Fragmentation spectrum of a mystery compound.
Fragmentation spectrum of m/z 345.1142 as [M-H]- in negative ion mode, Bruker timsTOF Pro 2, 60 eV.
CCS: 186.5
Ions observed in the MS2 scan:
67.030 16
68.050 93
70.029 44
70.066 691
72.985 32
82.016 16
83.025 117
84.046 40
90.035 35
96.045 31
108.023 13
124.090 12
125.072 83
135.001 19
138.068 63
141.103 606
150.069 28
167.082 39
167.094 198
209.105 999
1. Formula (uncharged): C15H18N6O2S
2. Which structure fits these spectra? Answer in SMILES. CC(=O)N1CCCN(C(=O)Nc2nnc(-c3ccccn3)s2)CC1
